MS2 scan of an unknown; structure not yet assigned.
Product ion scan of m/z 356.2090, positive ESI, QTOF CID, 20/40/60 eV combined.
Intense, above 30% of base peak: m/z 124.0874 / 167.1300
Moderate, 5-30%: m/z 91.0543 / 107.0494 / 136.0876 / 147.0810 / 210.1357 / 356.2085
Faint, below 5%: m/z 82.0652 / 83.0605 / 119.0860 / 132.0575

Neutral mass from [M+H]+: 356.2090 - 1.0073 = 355.2017 Da.
We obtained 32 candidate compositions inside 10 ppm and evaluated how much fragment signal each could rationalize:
C19H25N5O2 +2.5 ppm, 100%
C14H26ClN9 +4.9 ppm, 100%
C14H23F2N9 -7.7 ppm, 100%
Equal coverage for C19H25N5O2 and C14H26ClN9 in the MS/MS; the formula we report is C19H25N5O2 (+2.5 ppm, RDBE 10).
Observed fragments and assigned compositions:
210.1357 C9H16N5O+, loss of C10H10O
167.1300 C8H15N4+, loss of C11H11NO2
147.0810 C10H11O+, loss of C9H15N5O
136.0876 C7H10N3+, loss of C12H16N2O2
124.0874 C6H10N3+, loss of C13H16N2O2
Fragmentation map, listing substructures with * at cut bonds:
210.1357 *NC(=O)N(C)Cc1nnc(C2CC2)n1C
167.1300 *N(C)Cc1nnc(C2CC2)n1C
147.0810 *C1CCCOc2ccccc21
136.0876 *Cc1nnc(C2CC2)n1C
These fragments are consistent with 3-[(5-cyclopropyl-4-methyl-4H-1,2,4-triazol-3-yl)methyl]-3-methyl-1-(2,3,4,5-tetrahydro-1-benzoxepin-5-yl)urea, C19H25N5O2 (CN(Cc1nnc(C2CC2)n1C)C(=O)NC1CCCOc2ccccc21).
